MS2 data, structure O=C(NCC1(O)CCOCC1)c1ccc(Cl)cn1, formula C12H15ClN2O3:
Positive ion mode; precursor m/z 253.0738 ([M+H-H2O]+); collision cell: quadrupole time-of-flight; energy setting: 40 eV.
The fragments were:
msms = [(69.070, 5, "C5H9+"), (77.039, 4, "C6H5+"), (79.054, 8, "C6H7+"), (97.065, 22, "C6H9O+"), (111.996, 100, "C5H3ClN+"), (139.992, 19, "C6H3ClNO+")]
